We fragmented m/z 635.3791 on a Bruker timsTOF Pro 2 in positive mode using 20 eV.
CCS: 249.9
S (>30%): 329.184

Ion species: [2M+Na]+. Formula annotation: C17H26N2O3. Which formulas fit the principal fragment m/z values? 329.184 C17H26N2NaO3+. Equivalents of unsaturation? 6.
